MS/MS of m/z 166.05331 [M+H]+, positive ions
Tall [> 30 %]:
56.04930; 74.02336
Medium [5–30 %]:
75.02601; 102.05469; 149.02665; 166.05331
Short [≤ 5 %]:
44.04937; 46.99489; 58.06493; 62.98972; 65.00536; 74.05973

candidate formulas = C5H11NO3S (+0.4 ppm)
formula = C5H11NO3S
fragments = 149.02665 C5H9O3S+; 102.05469 C4H8NO2+; 75.02601 C3H7S+; 74.02336 C2H4NO2+; 56.04930 C3H6N+
class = Carboxylic acids and derivatives / Amino acids, peptides, and analogues
smiles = C[S+]([O-])CCC(N)C(=O)O
main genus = Bombyx
instrument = Orbitrap ID-X
collision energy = NCE 15/20/60 merged
